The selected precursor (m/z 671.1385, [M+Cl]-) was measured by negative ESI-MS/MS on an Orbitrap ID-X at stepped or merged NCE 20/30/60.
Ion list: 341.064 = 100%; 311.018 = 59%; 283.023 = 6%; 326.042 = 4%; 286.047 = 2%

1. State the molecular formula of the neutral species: C29H32O16
2. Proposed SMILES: COc1c(OC2OC(COC3OCC(O)(CO)C3O)C(O)C(O)C2O)cc2occ(-c3ccc4c(c3)OCO4)c(=O)c2c1OC
